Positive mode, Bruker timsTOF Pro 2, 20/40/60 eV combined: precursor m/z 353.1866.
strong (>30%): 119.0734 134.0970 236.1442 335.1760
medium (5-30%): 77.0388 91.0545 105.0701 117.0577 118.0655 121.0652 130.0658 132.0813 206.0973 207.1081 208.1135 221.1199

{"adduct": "[M+H]+", "neutral_mass": "352.1787", "formula": "C21H24N2O3", "fragments": "335.1760 C21H23N2O2+; 134.0970 C9H12N+; 119.0734 C8H9N+", "diagnostic_ions": "91.0545 = benzyl/tropylium, 77.0388 = phenyl", "smiles": "CCc1ccccc1N1CC(C(=O)NCc2cccc(CO)c2)CC1=O"}
